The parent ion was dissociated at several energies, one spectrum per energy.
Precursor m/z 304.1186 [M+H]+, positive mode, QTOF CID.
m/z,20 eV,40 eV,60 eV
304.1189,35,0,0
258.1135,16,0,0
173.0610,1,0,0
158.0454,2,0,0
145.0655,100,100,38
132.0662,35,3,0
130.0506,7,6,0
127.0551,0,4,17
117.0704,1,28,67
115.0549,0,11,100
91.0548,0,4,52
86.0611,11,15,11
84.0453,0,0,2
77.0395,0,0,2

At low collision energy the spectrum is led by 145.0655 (C10H9O+); at high energy, 115.0549 (C9H7+) takes over.
What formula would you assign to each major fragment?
258.1135 C15H16NO3+; 145.0655 C10H9O+; 132.0662 C5H10NO3+; 127.0551 C10H7+; 117.0704 C9H9+; 115.0549 C9H7+; 91.0548 C7H7+; 86.0611 C4H8NO+
Composition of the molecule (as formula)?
C16H17NO5
Structure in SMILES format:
CC(C(=O)N1CCOC(C(=O)O)C1)c1cc2ccccc2o1
